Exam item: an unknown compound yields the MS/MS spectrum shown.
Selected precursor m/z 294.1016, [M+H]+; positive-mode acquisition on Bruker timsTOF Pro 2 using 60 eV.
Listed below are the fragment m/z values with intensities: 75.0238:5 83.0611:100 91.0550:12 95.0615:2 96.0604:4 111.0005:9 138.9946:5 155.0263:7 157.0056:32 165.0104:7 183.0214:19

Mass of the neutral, [M+H]+ basis: 294.1016 - 1.0073 = 293.0943 Da
formula_candidates=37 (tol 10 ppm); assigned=C14H16ClN3O2; error=+4.2 ppm; rdbe=8
Taking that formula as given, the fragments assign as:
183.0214 C9H8ClO2+, loss of C5H9N3
165.0104 C9H6ClO+, loss of C5H11N3O
157.0056 C7H6ClO2+, loss of C7H11N3
155.0263 C8H8ClO+, loss of C6H9N3O
111.0005 C6H4Cl+, loss of C8H13N3O2
91.0550 C7H7+, loss of C7H10ClN3O2; benzyl/tropylium
83.0611 C4H7N2+, loss of C10H10ClNO2
For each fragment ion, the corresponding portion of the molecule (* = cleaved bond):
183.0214 *Cc1cc(Cl)c2c(c1)OCCO2
83.0611 *c1cncn1C
Taken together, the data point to [(8-chloro-2,3-dihydro-1,4-benzodioxin-6-yl)methyl][(1-methyl-1H-imidazol-5-yl)methyl]amine (C14H16ClN3O2; Cn1cncc1CNCc1cc(Cl)c2c(c1)OCCO2).
